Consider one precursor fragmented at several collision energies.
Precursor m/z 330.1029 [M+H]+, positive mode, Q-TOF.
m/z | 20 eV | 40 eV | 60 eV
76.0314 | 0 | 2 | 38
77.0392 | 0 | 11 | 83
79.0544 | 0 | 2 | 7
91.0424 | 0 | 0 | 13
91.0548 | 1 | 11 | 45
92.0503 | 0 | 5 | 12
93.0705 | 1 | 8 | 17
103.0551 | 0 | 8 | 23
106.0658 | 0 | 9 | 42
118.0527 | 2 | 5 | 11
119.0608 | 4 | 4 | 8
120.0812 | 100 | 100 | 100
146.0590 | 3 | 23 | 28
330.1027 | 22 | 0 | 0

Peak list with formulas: 120.0812 C8H10N+, 106.0658 C7H8N+, 103.0551 C8H7+, 93.0705 C7H9+, 91.0548 C7H7+, 77.0392 C6H5+, 76.0314 C6H4+. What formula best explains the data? C15H15N5O2S. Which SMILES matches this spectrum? c1cc(C)c(NS(=O)(=O)c2cccc(-n3cnnn3)c2)c(C)c1.
